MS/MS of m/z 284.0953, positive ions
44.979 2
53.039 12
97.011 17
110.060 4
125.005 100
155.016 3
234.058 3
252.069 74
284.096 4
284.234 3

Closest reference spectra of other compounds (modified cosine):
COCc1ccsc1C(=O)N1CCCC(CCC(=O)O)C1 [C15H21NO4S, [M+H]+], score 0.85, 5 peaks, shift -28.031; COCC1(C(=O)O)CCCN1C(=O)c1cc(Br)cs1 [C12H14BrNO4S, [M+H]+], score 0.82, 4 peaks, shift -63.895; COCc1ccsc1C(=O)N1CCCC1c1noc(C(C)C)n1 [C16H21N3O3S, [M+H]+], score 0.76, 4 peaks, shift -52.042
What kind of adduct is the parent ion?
[M+H]+
Molecular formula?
C13H17NO4S
What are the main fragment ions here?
252.069 C12H14NO3S+; 125.005 C6H5OS+; 110.060 C6H8NO+; 97.011 C5H5S+; 53.039 C4H5+
Neutral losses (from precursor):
CH4O (methanol) to 252.069
Q: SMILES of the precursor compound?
COCc1ccsc1C(=O)N1CCCC(C(=O)O)C1
Instrument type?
Orbitrap ID-X, MSn scans merged into one pseudo-MS2
Energy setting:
merged NCE 15/20/40/60
